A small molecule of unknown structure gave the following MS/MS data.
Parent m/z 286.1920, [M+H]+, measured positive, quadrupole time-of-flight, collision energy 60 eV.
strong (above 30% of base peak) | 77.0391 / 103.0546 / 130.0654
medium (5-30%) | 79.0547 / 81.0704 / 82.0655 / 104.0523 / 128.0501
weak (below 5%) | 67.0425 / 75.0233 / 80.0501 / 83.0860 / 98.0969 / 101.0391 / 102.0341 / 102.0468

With [M+H]+ as the ion type, we get M = 286.1920 - 1.0073 = 285.1847.
Candidate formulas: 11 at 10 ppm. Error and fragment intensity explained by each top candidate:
C14H24FN3O2 -1.9 ppm, 33%
C17H23N3O +2.1 ppm, 90%
C7H21F2N9O +3.5 ppm, 41%
C7H24FN9S -4.3 ppm, 41%
C10H20FN9 +7.6 ppm, 72%
Consensus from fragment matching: C17H23N3O (+2.1 ppm error, RDBE 8).
Working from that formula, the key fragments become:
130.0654 C9H8N+, loss of C8H16N2O
103.0546 C8H7+, loss of C9H17N3O
82.0655 C5H8N+, loss of C12H16N2O
81.0704 C6H9+, loss of C11H15N3O
77.0391 C6H5+, loss of C11H19N3O; phenyl
Identified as 2-{[1-(3-cyanophenyl)ethyl]amino}-N-methylcyclohexane-1-carboxamide (C17H23N3O); SMILES: C1(C(=O)NC)CCCCC1NC(C)c1cccc(C#N)c1
